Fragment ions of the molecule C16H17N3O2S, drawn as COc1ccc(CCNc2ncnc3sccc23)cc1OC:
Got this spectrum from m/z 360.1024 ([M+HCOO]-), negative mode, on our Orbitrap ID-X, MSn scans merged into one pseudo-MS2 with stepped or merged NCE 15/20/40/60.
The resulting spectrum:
Abundant (over 30%): 44.9976; 121.0295 [C7H5O2-]; 136.0529 [C8H8O2-]; 150.0131 [C6H4N3S-]; 314.0967 [C16H16N3O2S-]
Less abundant (5 to 30%): 93.0346 [C6H5O-]
Low abundance (up to 5%): 123.0024
